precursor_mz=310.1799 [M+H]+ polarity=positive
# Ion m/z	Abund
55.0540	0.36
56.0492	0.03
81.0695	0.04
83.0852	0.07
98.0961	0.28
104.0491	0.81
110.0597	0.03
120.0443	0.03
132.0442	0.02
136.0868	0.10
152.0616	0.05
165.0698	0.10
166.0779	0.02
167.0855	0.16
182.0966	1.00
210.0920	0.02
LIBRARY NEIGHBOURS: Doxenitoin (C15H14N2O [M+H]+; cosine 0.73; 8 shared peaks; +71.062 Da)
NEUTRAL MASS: 309.1729
CANDIDATE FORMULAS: C20H23NO2 (-0.8 ppm), C15H23F4NO (+3.4 ppm), C13H20FN7O (+4.2 ppm); 12 CHNOPSFCl formulas within 5 ppm
FORMULA: C20H23NO2
INSTRUMENT: Orbitrap ID-X
COLLISION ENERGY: NCE 60
